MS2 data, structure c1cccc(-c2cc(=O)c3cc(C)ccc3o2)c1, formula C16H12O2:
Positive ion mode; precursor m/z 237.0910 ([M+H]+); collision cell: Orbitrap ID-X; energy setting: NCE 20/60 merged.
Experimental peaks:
+++, above 30% of base peak:
237.091 [C16H13O2+]
++, 5-30%:
79.054 [C6H7+], 91.054, 103.054 [C8H7+], 107.049, 129.033 [C9H5O+], 135.044
+, below 5%:
65.038, 109.065, 166.078, 178.078 [C14H10+]
